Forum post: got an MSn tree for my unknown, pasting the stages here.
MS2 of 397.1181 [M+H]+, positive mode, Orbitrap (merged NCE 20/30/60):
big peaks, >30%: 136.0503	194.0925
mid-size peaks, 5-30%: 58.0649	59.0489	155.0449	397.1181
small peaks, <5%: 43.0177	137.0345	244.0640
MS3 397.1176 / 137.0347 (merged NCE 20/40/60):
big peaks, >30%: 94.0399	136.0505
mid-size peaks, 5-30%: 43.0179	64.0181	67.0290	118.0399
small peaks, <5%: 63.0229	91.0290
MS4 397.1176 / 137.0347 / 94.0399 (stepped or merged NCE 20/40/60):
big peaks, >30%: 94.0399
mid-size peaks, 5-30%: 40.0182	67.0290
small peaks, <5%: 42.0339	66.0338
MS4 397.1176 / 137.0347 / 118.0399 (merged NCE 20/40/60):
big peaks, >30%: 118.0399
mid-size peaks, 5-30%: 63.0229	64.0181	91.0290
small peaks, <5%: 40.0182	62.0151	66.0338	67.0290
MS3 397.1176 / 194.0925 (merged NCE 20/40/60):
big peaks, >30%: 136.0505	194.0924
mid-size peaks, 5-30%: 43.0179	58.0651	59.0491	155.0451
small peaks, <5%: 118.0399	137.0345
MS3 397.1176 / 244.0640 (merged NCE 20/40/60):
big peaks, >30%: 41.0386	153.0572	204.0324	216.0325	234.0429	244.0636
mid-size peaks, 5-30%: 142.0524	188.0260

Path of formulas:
C19H18ClN6O2+, minus C13H13ClN4 gives C6H5N2O2+
C19H18ClN6O2+, minus C10H6ClN3 gives C9H12N3O2+
C19H18ClN6O2+, minus C6H7N3O2 gives C13H11ClN3+
Predicted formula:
C19H17ClN6O2
Structure, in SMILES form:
CC(=O)c1cc(C(=O)NC(C)Cn2ccc(-c3ccc(C#N)c(Cl)c3)n2)[nH]n1
